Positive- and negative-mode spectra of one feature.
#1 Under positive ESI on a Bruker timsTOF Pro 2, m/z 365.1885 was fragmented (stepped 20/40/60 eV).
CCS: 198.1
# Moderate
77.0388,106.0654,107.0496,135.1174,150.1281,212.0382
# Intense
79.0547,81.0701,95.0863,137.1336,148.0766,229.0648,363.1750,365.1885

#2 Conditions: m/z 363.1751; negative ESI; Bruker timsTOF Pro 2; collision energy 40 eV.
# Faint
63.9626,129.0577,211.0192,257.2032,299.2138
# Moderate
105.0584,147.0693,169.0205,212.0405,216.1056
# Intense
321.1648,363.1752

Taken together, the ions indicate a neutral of 364.1812 from 365.1885 as [M+H]+; 364.1824 from 363.1751 as [M-H]-.
Chemical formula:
C19H28N2O3S
Interpreted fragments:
from the [M+H]+ precursor, 148.0766 C9H10NO+; 137.1336 C10H17+; 95.0863 C7H11+; 81.0701 C6H9+; 79.0547 C6H7+
Name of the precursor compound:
N-[2-methyl-5-({1,3,3-trimethylbicyclo[2.2.1]heptan-2-yl}sulfamoyl)phenyl]acetamide
Structural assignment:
CC(=O)Nc1cc(S(=O)(=O)NC2C3(C)CCC(C3)C2(C)C)ccc1C
